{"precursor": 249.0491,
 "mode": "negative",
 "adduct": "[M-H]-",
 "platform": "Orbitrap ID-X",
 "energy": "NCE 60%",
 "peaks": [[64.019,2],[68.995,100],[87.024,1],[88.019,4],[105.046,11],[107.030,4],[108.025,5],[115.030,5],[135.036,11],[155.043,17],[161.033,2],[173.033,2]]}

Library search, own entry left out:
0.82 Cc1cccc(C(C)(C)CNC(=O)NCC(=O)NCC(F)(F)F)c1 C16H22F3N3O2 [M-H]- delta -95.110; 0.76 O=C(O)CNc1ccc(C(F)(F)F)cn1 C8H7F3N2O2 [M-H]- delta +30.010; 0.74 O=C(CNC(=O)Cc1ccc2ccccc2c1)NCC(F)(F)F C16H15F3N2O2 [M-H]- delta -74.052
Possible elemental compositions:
C15H10N2S (-0.4 ppm), C9H9F3N2O3 (-0.6 ppm), C14H12ClFO (+1.2 ppm); 11 CHNOPSFCl formulas within 5 ppm
What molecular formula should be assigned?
C9H9F3N2O3
Annotate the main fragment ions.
155.043 C7H5F2N2-, 105.046 C6H5N2-, 68.995 CF3-
Which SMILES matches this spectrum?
O=C(O)Cn1nc(C(F)(F)F)c2c1CCOC2
